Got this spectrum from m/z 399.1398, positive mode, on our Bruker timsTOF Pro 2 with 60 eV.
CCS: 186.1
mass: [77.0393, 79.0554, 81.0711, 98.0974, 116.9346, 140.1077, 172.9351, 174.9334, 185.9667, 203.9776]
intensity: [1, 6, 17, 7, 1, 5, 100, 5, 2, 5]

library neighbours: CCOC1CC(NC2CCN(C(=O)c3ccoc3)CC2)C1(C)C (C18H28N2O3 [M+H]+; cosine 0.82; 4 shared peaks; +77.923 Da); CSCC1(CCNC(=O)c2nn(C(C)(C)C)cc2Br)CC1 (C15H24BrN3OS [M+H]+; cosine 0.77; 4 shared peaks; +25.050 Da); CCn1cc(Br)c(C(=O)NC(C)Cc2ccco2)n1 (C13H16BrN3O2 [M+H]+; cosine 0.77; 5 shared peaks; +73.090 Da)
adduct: [M+H]+
formula: C17H27BrN4O2
fragments: 203.9776 C5H7BrN3O+, 172.9351 C4H2BrN2O+, 140.1077 C8H14NO+, 98.0974 C6H12N+, 81.0711 C6H9+, 79.0554 C6H7+
smiles: C1(NC(C)=O)CCC(N(C)C(=O)c2nn(C(C)(C)C)cc2Br)CC1
